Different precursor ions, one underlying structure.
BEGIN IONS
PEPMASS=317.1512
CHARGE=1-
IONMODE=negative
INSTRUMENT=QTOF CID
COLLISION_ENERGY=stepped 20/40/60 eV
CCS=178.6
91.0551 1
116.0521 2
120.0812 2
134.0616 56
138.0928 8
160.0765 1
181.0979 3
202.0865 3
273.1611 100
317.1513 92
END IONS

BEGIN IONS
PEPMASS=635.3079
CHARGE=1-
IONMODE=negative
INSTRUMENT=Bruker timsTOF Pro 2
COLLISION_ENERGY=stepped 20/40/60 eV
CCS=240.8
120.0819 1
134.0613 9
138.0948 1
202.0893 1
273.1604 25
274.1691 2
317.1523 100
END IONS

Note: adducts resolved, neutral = 318.1585 from 317.1512 as [M-H]-, 318.1576 from 635.3079 as [2M-H]-.
- Elemental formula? C17H22N2O4
- Top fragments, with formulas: from the [2M-H]- precursor, 317.1523 C17H21N2O4-, 273.1604 C16H21N2O2-, 134.0613 C8H8NO-
- In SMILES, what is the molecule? c1cccc(C(=O)NC2CCN(C(C(=O)O)C(C)C)C2=O)c1C
